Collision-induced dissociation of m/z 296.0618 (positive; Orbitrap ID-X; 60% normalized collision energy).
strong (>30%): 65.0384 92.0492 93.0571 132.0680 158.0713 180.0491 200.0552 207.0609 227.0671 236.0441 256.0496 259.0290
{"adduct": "[M+H]+", "formula": "C11H7F6N3", "smiles": "FC(F)(F)c1cc(C(F)(F)F)nn1-c1ccc(N)cc1"}
